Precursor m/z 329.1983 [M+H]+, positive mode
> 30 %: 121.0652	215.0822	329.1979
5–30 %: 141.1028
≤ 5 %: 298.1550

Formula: C18H24N4O2
Fragments: 215.0822 C12H11N2O2+, 141.1028 C7H13N2O+, 121.0652 C8H9O+
Diagnostic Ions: 121.0652 = methoxybenzyl
Rdbe: 9
Name: [(1-{1-[(4-methoxyphenyl)methyl]-1H-pyrazole-4-carbonyl}pyrrolidin-3-yl)methyl](methyl)amine
Smiles: CNCC1CCN(C(=O)c2cnn(Cc3ccc(OC)cc3)c2)C1
Instrument: Bruker timsTOF Pro 2
Collision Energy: 20 eV
Ccs: 187.3
